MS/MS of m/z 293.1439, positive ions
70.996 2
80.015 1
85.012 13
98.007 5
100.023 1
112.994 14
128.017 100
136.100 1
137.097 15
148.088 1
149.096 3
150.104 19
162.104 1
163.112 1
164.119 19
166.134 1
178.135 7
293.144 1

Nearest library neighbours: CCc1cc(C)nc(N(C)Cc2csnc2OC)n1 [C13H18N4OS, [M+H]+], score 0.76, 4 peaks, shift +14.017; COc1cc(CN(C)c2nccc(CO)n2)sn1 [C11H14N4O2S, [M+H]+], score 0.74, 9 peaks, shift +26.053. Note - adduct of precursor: [M+H]+. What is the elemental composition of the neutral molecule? C14H20N4OS. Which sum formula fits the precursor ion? C14H21N4OS+. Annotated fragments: 164.119 C9H14N3+; 150.104 C8H12N3+; 128.017 C5H6NOS+. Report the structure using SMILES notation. COc1cc(CN(C)c2nc(C)cc(C(C)C)n2)sn1. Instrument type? Bruker timsTOF Pro 2. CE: 40 eV. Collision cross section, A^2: 169.6.
